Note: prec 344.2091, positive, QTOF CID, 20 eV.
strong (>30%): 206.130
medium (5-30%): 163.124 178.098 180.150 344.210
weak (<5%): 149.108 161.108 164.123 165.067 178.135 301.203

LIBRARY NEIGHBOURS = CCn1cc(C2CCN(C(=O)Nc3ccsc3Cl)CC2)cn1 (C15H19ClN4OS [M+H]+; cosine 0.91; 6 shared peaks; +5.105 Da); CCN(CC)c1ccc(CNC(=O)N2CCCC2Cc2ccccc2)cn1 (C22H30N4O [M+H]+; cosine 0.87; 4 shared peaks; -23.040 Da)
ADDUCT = [M+H]+
FORMULA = C18H25N5O2
FRAGMENTS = 206.130 C11H16N3O+; 180.150 C10H18N3+; 178.098 C9H12N3O+
SMILES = CCn1cc(C2CCN(C(=O)Nc3c(C)noc3C3CC3)CC2)cn1
